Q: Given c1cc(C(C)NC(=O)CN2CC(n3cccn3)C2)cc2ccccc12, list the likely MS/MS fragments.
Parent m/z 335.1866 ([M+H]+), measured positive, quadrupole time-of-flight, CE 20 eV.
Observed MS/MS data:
high, above 30% of base peak: 155.086 [C12H11+],181.109 [C8H13N4O+]
mid, 5-30%: 113.071 [C5H9N2O+],335.187 [C20H23N4O+]
low, below 5%: 136.087 [C7H10N3+]
CCS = 183.8
